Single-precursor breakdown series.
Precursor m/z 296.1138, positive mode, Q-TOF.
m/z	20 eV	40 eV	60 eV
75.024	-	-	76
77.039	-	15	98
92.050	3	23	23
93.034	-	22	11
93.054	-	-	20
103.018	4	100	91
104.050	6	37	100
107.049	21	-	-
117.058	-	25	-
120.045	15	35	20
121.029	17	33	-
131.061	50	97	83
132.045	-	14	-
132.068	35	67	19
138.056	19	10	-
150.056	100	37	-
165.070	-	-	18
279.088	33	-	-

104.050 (C7H6N+) becomes the base peak at high energy, while 150.056 (C8H8NO2+) holds that role at low energy.
Adduct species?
[M+H]+
Provide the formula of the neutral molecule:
C15H13N5O2
Structure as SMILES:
NC(=O)c1ccc(OCc2nnnn2-c2ccccc2)cc1
